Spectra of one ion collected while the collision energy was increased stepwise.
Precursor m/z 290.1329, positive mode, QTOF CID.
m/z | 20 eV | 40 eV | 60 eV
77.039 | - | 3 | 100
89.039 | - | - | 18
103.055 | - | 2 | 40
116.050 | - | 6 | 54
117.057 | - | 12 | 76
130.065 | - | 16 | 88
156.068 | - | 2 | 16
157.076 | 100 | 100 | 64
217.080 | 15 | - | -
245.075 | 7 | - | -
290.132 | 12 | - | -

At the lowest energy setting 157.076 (C10H9N2+) is the base peak; at the highest, 77.039 (C6H5+) is.
Adduct	[M+H]+
Fragments	217.080 C12H13N2S+, 157.076 C10H9N2+, 156.068 C10H8N2+, 77.039 C6H5+
Formula	C15H19N3OS
Smiles	CC(SCc1ccn(-c2ccccc2)n1)C(=O)N(C)C
